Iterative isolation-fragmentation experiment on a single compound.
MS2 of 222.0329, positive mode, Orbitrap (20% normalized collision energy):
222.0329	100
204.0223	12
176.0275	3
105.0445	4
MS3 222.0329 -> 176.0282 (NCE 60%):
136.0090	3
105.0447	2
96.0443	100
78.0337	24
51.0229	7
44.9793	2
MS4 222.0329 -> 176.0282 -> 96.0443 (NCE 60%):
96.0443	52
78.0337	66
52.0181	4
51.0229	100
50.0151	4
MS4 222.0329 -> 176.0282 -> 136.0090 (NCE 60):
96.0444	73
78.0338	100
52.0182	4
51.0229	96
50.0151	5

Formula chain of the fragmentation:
C9H8N3O2S+ -(CH2O2)-> C8H6N3S+ -(C2H2N)-> C6H4N2S+
- State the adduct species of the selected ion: [M+H]+
- Composition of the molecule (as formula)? C9H7N3O2S
- Compound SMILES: O=C(O)c1csc(Nc2ccccn2)n1
